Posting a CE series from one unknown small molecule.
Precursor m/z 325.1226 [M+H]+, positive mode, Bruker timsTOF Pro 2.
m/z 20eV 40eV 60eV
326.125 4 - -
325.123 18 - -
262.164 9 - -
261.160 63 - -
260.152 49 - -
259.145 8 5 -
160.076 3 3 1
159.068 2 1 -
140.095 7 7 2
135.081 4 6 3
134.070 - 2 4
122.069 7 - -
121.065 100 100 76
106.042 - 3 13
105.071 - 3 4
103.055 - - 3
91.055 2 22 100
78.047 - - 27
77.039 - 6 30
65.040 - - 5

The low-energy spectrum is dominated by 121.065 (C8H9O+), the high-energy spectrum by 91.055 (C7H7+).
1. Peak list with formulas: 121.065 C8H9O+; 106.042 C7H6O+; 91.055 C7H7+; 78.047 C6H6+; 77.039 C6H5+
2. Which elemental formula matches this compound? C15H20N2O4S
3. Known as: 2-tert-butyl-5-{[(3-methoxyphenyl)methanesulfonyl]methyl}-1,3,4-oxadiazole
4. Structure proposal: COc1cccc(CS(=O)(=O)Cc2nnc(C(C)(C)C)o2)c1
